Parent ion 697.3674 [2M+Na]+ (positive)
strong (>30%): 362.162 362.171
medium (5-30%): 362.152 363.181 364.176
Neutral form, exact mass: 337.1903
So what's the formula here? C19H23N5O
Instrument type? Bruker timsTOF Pro 2
CE: 40 eV
Collision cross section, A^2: 264.9
